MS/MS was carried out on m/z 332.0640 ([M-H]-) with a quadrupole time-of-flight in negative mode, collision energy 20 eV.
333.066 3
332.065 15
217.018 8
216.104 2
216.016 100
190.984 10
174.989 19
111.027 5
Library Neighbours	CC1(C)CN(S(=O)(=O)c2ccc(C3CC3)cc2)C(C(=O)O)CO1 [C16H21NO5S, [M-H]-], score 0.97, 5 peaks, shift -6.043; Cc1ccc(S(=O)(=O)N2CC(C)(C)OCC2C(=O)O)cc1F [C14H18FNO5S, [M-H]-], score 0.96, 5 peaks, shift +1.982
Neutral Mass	333.0705
Candidate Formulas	C13H19NO5S2 (+2.4 ppm), C9H18F2N3O4PS (-3.3 ppm), C12H22Cl2FNO2S (-5.9 ppm); 82 CHNOPSFCl formulas within 10 ppm
Formula	C13H19NO5S2
Groups	carboxylic acid; sulfonamide; morpholine; thiophene
Smiles	Cc1cc(C)c(S(=O)(=O)N2CC(C)(C)OCC2C(=O)O)s1
